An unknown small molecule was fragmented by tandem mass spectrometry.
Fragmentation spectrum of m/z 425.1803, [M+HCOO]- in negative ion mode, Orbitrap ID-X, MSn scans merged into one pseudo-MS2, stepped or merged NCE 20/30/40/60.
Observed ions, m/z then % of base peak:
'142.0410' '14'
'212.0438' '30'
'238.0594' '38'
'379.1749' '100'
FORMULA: C19H23F3N4O
SMILES: FC(F)(F)c1nc(NC2CCN(CC3CCCO3)CC2)c2ccccc2n1
